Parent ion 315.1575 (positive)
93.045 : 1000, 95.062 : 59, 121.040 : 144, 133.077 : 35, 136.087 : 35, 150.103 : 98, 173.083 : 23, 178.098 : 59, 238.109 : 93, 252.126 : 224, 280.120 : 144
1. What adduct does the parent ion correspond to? [M+H]+
2. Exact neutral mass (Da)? 314.1491
3. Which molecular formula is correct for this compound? C15H18N6O2
4. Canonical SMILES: Cn1nccc1C1NC(=O)CCC1NC(=O)c1cccc(N)n1
5. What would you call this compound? 6-amino-N-[(2R,3R)-2-(1-methyl-1H-pyrazol-5-yl)-6-oxopiperidin-3-yl]pyridine-2-carboxamide
6. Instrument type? Bruker timsTOF Pro 2
7. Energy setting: 40 eV
8. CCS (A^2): 176.0
